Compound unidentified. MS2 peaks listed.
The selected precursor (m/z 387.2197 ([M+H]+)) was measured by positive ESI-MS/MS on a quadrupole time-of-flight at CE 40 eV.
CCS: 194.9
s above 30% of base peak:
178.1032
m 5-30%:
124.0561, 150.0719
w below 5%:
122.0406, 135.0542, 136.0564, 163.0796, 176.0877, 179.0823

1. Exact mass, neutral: 386.2118
2. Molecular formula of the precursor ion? C21H28FN4O2+
3. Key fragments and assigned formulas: 178.1032 C11H13FN+; 150.0719 C9H9FN+; 124.0561 C7H7FN+
4. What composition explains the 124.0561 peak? C7H7FN+
5. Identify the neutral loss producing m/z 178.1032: C10H15N3O2
6. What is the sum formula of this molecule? C21H27FN4O2
7. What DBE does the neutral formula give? 10
8. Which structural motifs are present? amide; aniline nitrogen; benzene ring; piperidine; pyrazole; aryl fluoride
9. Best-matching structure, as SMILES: O=C(c1n[nH]c2c1CC(C)OC2C)N(C)C1CCN(c2cccc(F)c2)CC1
